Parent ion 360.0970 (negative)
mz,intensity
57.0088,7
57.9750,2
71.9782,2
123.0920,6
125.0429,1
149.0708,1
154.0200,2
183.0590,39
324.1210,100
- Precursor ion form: [M+Cl]-
- Which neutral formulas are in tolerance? C15H23N3OS2 (-2.0 ppm), C8H20FN9S2 (+2.7 ppm), C23H16FN (+2.8 ppm), C9H20ClN7O4 (+3.3 ppm); 24 CHNOPSFCl formulas within 5 ppm
- Proposed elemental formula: C15H23N3OS2
- Structure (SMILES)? CCc1c(C(=O)NNC(=S)NC2CCCCC2)csc1C
- Which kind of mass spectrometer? Orbitrap ID-X
- Collision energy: merged NCE 15/20/60
